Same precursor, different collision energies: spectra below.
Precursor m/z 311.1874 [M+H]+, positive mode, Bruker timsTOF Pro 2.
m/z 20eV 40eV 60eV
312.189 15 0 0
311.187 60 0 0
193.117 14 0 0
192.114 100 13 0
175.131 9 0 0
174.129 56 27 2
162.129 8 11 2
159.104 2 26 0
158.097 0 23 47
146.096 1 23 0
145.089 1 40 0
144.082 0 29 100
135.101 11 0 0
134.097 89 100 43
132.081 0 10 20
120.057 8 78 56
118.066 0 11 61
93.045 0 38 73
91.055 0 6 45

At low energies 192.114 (C10H14N3O+) dominates the spectrum; 144.082 (C10H10N+) does so at high energies.
- Exercise: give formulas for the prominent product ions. 192.114 C10H14N3O+, 174.129 C12H16N+, 162.129 C11H16N+, 159.104 C11H13N+, 158.097 C11H12N+, 146.096 C10H12N+, 145.089 C10H11N+, 144.082 C10H10N+
- What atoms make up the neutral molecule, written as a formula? C18H22N4O
- Structure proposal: CCC1CN(C)c2ccccc2CN1C(=O)c1cnc(C)cn1
